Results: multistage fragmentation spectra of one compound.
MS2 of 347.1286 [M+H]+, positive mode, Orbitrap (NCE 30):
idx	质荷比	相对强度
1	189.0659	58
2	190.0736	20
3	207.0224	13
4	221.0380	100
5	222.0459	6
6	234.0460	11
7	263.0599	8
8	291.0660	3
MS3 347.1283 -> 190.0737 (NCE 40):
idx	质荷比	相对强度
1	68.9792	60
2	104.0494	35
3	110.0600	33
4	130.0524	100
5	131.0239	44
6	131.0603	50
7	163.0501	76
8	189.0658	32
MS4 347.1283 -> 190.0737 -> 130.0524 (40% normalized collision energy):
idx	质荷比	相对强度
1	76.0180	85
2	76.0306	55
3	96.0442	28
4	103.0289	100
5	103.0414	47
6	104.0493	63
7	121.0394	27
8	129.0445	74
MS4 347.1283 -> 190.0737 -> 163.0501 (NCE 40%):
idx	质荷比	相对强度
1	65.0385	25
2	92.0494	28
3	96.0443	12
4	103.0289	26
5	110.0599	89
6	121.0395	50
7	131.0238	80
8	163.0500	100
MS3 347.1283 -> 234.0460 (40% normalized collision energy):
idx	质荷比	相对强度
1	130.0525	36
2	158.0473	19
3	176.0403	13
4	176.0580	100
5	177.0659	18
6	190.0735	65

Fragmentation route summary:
C15H19N6O2S+ -(C5H9N4S)-> C10H10N2O2+ -(C2H4O2)-> C8H6N2+
C15H19N6O2S+ -(C5H9N4S)-> C10H10N2O2+ -(C2H3)-> C8H7N2O2+
Which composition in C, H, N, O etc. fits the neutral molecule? C15H18N6O2S
Annotation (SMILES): COC(=O)c1cccn2cc(CSc3nnnn3C(C)(C)C)nc12
Proper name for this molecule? methyl 2-{[(1-tert-butyl-1H-1,2,3,4-tetrazol-5-yl)sulfanyl]methyl}imidazo[1,2-a]pyridine-8-carboxylate
